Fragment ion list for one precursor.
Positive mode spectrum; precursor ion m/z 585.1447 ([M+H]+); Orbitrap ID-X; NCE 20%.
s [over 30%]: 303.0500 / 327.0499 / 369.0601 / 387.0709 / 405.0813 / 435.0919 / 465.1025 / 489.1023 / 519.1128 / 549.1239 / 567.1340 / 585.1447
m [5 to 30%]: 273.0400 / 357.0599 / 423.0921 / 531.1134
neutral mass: 584.1377
precursor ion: C25H29O16+
fragments: 567.1340 C25H27O15+, 519.1128 C24H23O13+, 489.1023 C23H21O12+, 465.1025 C21H21O12+, 405.0813 C19H17O10+, 387.0709 C19H15O9+, 327.0499 C17H11O7+, 303.0500 C15H11O7+
neutral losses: H2O (water) to 567.1340, C6H12O6 (a hexose) to 405.0813
formula: C25H28O16
rdbe: 12
class: Organoheterocyclic compounds / Benzopyrans
groups: phenol; alcohol; glycoside; benzene ring
smiles: O=c1c2cc(OC3OC(CO)C(O)C(O)C3O)c(O)cc2oc2cc(O)c(C3OC(CO)C(O)C(O)C3O)c(O)c12
name: Neomangiferin
